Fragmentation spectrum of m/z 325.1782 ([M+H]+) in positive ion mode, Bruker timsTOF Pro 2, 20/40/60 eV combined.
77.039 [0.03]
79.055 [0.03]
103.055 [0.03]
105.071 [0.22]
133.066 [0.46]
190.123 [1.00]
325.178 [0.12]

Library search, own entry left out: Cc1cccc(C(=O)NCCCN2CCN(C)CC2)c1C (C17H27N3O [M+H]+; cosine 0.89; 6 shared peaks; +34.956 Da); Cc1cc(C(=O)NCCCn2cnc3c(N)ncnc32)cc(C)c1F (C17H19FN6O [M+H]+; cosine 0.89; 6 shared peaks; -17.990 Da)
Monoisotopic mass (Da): 324.1699
Which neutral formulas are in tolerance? C17H20N6O (+3.3 ppm), C13H25FN2O6 (+3.9 ppm), C17H28N2S2 (+4.7 ppm); 33 CHNOPSFCl formulas within 10 ppm
What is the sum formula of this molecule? C17H20N6O
Label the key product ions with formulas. 190.123 C12H16NO+; 133.066 C9H9O+; 105.071 C8H9+; 103.055 C8H7+; 77.039 C6H5+
Which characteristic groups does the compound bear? amide, benzene ring, imidazole, pyrimidine
Connectivity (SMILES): Cc1ccc(C(=O)N(C)CCn2cnc3c(N)ncnc32)cc1C
Which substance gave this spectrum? N-[2-(6-amino-9H-purin-9-yl)ethyl]-N,3,4-trimethylbenzamide
